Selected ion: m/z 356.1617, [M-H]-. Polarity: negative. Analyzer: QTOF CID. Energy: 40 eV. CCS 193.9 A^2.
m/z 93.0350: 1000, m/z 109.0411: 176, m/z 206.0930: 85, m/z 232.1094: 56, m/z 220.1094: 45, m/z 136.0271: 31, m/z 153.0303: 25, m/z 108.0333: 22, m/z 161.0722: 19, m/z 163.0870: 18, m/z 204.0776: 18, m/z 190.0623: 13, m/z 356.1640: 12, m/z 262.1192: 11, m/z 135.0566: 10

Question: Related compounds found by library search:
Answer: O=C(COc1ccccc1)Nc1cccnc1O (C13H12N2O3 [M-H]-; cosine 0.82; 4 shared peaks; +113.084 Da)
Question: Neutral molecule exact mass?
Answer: 357.1689
Question: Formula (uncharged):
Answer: C19H23N3O4
Question: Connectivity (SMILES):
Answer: CC1(C)CN(C(=O)c2cc(C(N)=O)c[nH]2)CC(COc2ccccc2)O1
